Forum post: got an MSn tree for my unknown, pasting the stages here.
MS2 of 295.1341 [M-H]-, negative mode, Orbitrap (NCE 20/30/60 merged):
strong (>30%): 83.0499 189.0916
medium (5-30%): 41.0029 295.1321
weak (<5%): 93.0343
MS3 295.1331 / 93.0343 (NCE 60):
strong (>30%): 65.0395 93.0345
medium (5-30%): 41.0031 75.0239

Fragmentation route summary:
C19H19O3-, minus C13H14O2 gives C6H5O-
Empirical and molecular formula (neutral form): C19H20O3
Structure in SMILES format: O=C(C=CCCc1ccc(O)cc1)CCc1ccc(O)cc1
Compound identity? Platyphyllenone
Most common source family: Betulaceae
